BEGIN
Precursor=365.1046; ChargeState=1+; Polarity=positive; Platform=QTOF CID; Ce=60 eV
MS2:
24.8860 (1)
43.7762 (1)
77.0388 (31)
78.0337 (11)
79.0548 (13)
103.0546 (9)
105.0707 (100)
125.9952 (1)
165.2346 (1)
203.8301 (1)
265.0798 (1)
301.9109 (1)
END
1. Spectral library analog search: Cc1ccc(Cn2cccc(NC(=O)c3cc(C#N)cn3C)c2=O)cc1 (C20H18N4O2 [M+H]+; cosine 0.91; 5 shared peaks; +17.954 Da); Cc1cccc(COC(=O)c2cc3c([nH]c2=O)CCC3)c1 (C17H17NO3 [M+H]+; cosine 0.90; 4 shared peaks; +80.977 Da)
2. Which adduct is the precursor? [M+Na]+
3. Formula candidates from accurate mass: C17H18N4O2S (+1.0 ppm), C11H24Cl2N6S (-1.9 ppm), C14H19FN4O3S (-2.4 ppm), C16H22O6S (+4.9 ppm), C10H15FN10OS (+5.5 ppm); 78 CHNOPSFCl formulas within 10 ppm
4. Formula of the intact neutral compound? C17H18N4O2S
5. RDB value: 11
6. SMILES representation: CCn1c(-c2ccccn2)nnc1S(=O)(=O)Cc1cccc(C)c1
